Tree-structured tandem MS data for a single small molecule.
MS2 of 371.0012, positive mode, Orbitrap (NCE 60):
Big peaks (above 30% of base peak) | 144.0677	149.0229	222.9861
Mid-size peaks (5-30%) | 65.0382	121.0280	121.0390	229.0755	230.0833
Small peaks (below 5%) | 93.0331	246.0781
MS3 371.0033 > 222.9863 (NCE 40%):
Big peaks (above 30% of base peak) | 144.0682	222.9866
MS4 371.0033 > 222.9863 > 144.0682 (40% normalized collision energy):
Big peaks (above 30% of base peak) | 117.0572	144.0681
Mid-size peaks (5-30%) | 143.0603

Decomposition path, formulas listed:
C17H12BrN2O3+ -(C8H4O3)-> C9H8BrN2+ -(Br)-> C9H8N2+
{"adduct": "[M+H]+", "formula": "C17H11BrN2O3", "smiles": "c1(C(=O)Nc2ccc(Br)c3cccnc23)ccccc1C(=O)O"}
